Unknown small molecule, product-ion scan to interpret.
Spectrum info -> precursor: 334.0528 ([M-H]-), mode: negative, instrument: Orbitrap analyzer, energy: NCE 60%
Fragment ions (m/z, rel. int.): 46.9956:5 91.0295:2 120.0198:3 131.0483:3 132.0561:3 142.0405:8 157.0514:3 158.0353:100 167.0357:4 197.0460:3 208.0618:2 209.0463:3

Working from [M-H]-: M = 334.0528 + 1.0073 = 335.0601 Da.
Accurate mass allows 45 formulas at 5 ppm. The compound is C14H14ClN5OS (-2.0 ppm, 10 rings plus double bonds).
Candidate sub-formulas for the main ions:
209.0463 C11H5N4O-, loss of C3H8ClNS
120.0198 C5H2N3O-, loss of C9H11ClN2S
46.9956 CH3S-, loss of C13H10ClN5O
Substructures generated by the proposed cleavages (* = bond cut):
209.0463 *c1cnn(-c2nc3ccccc3[nH]2)c(=O)c1*
Formula C14H14ClN5OS - structure CSCCNc1cnn(-c2nc3ccccc3[nH]2)c(=O)c1Cl.
